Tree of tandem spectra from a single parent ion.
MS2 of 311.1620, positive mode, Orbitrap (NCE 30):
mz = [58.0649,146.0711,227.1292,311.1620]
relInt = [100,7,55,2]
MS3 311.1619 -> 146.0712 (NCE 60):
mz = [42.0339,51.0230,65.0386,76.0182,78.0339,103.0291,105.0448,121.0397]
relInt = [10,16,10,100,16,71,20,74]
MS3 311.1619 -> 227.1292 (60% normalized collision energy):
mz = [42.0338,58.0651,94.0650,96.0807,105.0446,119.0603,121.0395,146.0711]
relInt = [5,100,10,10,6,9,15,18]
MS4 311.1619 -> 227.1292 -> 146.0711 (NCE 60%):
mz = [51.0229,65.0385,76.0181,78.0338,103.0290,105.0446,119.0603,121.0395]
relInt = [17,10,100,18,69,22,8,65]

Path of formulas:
C16H19N6O+ -(C8H11N3O)-> C8H8N3+
C16H19N6O+ -(C3H4N2O)-> C13H15N4+ -(C5H7N)-> C8H8N3+
ADDUCT	[M+H]+
FORMULA	C16H18N6O
SMILES	Cc1nnc(CN2CC3CN(c4ccc(C#N)cn4)CC3C2)o1
